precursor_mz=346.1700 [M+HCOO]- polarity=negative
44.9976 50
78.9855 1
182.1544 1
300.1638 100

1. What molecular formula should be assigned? C15H27NO3S
2. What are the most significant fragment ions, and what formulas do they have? 300.1638 C15H26NO3S-
3. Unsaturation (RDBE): 3
4. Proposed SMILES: CCCCC1CCC(C(=O)NC2CCS(=O)(=O)C2)CC1
5. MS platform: Orbitrap ID-X
6. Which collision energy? NCE 20%
